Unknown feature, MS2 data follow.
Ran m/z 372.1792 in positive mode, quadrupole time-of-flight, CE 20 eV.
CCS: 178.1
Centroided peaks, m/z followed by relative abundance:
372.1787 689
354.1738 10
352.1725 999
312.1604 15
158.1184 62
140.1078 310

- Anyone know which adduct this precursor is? [M+H]+
- What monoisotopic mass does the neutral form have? 371.1708
- Any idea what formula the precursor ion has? C19H25F3NO3+
- Major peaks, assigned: 352.1725 C19H24F2NO3+; 158.1184 C8H16NO2+; 140.1078 C8H14NO+
- Peak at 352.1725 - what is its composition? C19H24F2NO3+
- What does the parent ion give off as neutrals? FH (hydrogen fluoride) to 352.1725
- Neutral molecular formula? C19H24F3NO3
- How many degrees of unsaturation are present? 7
- Substructures: carboxylic acid; amide; benzene ring; piperidine; trifluoromethyl
- In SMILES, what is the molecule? CC(CC(=O)N1CCCC(CCC(=O)O)C1)c1ccccc1C(F)(F)F
